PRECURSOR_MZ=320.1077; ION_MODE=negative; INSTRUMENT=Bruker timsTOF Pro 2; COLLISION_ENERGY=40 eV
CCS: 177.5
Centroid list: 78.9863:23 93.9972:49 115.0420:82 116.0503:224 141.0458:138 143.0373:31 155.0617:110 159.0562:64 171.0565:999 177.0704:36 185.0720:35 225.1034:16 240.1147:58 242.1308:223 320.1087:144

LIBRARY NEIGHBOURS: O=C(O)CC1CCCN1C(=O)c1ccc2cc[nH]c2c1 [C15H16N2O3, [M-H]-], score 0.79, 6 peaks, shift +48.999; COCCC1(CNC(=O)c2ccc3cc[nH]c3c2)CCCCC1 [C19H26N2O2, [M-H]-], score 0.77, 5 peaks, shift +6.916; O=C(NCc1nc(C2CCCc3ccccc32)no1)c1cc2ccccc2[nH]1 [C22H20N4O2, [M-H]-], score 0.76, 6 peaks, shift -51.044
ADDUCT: [M-H]-
FORMULA: C15H19N3O3S
RDBE: 8
SMILES: CS(=O)(=O)N1CCCC1CNC(=O)c1ccc2[nH]ccc2c1
